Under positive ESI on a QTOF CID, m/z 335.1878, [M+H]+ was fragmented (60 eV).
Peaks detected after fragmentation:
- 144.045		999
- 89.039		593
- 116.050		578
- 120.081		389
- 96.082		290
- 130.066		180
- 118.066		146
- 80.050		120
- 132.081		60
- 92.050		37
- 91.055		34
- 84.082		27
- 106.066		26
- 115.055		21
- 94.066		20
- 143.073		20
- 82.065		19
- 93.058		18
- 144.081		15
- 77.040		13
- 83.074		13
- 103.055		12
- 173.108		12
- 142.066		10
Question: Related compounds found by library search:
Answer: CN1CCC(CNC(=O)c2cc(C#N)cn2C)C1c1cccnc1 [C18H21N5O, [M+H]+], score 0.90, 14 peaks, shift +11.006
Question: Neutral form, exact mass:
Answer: 334.1794
Question: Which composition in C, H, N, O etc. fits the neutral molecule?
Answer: C20H22N4O
Question: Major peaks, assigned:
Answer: 144.045 C9H6NO+, 130.066 C9H8N+, 120.081 C8H10N+, 118.066 C8H8N+, 116.050 C8H6N+, 96.082 C6H10N+, 89.039 C7H5+, 80.050 C5H6N+
Question: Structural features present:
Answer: amide, tertiary amine, benzene ring, pyridine, indole, pyrrolidine
Question: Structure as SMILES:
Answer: CN1CCC(CNC(=O)c2cc3ccccc3[nH]2)C1c1cccnc1
